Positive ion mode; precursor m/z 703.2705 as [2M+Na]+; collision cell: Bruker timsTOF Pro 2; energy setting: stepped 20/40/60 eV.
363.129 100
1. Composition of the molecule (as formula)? C17H19F3N2O2
